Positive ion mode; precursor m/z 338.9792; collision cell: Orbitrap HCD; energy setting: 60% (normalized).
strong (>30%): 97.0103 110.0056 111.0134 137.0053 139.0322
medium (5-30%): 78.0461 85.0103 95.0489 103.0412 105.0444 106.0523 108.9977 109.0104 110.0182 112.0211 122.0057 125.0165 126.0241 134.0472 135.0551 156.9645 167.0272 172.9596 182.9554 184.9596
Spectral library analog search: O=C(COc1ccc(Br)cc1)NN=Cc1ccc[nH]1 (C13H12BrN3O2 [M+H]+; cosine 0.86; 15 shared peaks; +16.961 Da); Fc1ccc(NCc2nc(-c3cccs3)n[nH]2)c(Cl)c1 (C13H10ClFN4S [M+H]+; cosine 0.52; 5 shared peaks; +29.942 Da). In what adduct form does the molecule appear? [M+H]+. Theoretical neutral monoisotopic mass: 337.9725. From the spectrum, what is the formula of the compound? C13H11BrN2O2S. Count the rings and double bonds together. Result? 9. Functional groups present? amide; benzene ring; thiophene; aryl bromide. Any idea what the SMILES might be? O=C(COc1cccc(Br)c1)NN=Cc1cccs1. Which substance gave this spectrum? 2-(3-bromophenoxy)-N'-(2-thienylmethylene)acetohydrazide.
